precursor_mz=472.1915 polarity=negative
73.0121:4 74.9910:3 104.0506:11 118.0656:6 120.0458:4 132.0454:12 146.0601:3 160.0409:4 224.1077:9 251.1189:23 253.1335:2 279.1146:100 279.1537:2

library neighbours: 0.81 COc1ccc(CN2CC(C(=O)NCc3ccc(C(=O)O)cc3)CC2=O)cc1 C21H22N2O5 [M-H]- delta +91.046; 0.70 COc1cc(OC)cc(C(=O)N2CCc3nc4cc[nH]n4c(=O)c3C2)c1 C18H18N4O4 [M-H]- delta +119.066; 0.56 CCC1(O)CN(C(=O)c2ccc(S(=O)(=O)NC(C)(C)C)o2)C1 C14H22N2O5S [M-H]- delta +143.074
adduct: [M+HCOO]-
formula: C23H29N3O3S
precursor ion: C24H30N3O5S-
rdbe: 11
smiles: Cc1ccc(CNC(=O)c2cccc(CNC(=O)N3CCS(=O)CC(C)C3)c2)cc1
instrument: Bruker timsTOF Pro 2
collision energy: 60 eV
ccs: 208.5
